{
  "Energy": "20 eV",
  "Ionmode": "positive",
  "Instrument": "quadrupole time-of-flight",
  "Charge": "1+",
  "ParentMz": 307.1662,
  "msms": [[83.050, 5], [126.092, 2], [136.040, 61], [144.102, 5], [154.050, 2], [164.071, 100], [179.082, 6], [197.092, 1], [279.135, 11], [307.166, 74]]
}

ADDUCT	[M+H]+
NEUTRAL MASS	306.1580
FORMULA	C16H22N2O4
RDBE	7
GROUPS	amide, pyridine, morpholine
SMILES	CCOc1nc(C)ccc1C(=O)N1CCOCC12CCOC2
NAME	6-(2-ethoxy-6-methylpyridine-3-carbonyl)-2,9-dioxa-6-azaspiro[4.5]decane
